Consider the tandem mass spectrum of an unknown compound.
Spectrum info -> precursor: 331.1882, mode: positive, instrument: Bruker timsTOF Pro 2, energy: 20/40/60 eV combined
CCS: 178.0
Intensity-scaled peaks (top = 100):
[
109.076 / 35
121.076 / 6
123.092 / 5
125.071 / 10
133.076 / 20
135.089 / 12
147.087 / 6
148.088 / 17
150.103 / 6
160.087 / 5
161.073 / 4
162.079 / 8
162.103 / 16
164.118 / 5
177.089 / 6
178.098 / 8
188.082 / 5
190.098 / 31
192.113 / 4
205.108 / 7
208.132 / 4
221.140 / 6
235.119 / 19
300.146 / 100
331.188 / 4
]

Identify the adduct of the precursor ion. [M+H]+
Neutral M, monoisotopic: 330.1804
Parent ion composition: C16H23N6O2+
Assign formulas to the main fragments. 300.146 C15H18N5O2+; 235.119 C11H15N4O2+; 190.098 C10H12N3O+; 162.103 C9H12N3+; 148.088 C8H10N3+; 133.076 C8H9N2+; 125.071 C6H9N2O+; 109.076 C6H9N2+
Parent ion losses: CH5N (methylamine) to 300.146
Give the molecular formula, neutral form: C16H22N6O2
double_bond_equivalents: 9
Substructures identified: lactam; secondary amine; pyrazole
Write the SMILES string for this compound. Cc1c(C2C(NCc3nc(C4CC4)no3)CC(=O)N2C)cnn1C
